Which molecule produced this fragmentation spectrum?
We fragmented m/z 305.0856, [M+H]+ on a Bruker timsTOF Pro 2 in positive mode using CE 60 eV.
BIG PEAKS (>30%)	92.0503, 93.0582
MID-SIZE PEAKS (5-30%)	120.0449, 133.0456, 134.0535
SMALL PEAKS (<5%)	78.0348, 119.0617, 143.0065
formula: C16H14ClFN2O
smiles: O=C(Cc1cccnc1)NC1CC1c1c(F)cccc1Cl
name: N-[(1R,2S)-2-(2-chloro-6-fluorophenyl)cyclopropyl]-2-(pyridin-3-yl)acetamide
